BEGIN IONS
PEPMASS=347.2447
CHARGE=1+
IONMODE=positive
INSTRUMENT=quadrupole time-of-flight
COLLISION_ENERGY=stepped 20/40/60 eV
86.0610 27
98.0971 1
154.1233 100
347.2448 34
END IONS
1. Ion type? [M+H]+
2. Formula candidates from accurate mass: C19H30N4O2 (+1.6 ppm), C14H31ClN8 (+4.1 ppm), C12H27FN10O (+6.0 ppm); 17 CHNOPSFCl formulas within 10 ppm
3. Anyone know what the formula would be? C19H30N4O2
4. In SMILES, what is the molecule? O=C(C1COCCN1C1CCCC1)N1CCC(Cn2cccn2)CC1
